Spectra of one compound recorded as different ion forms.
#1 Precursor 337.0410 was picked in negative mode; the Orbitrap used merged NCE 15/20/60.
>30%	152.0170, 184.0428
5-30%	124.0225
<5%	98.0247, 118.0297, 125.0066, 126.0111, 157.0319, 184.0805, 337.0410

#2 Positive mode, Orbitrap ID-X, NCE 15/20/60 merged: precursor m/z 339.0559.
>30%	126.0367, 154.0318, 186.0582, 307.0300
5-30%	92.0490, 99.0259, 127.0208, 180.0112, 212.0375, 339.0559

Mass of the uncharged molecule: 338.0483 from 337.0410 as [M-H]-; 338.0486 from 339.0559 as [M+H]+.
{"formula": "C15H15ClN2O3S", "fragments": "from the [M+H]+ precursor, 307.0300 C14H12ClN2O2S+, 186.0582 C8H12NO2S+, 180.0112 C8H6NO2S+, 154.0318 C7H8NOS+, 126.0367 C6H8NS+", "smiles": "c1(NC(=O)Nc2sc(C)c(C)c2C(=O)OC)cccc(Cl)c1", "name": "methyl 2-{[(3-chloroanilino)carbonyl]amino}-4,5-dimethyl-3-thiophenecarboxylate"}
